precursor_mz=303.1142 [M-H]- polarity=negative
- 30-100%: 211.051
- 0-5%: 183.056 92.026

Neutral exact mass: 304.1212. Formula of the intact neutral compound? C19H16N2O2. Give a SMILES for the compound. O=C(Nc1cccnc1)c1ccc(OCc2ccccc2)cc1. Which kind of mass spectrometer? Orbitrap ID-X. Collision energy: 60% (normalized).
